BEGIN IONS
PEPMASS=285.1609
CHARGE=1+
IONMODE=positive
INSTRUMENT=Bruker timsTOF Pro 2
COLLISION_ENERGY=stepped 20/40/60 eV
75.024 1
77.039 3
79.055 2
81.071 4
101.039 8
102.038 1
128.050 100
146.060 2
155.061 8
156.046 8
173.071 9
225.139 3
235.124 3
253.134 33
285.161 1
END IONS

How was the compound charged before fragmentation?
[M+H]+
Monoisotopic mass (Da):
284.1525
What's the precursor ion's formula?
C17H21N2O2+
Fragment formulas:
253.134 C16H17N2O+; 173.071 C10H9N2O+; 156.046 C10H6NO+; 155.061 C10H7N2+; 128.050 C9H6N+
NEUTRAL_LOSSES:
CH4O (methanol) to 253.134
Any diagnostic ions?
77.039 = phenyl
Which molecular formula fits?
C17H20N2O2
RDBE:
9
Proposed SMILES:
COC1(C(C)NC(=O)c2nccc3ccccc23)CCC1
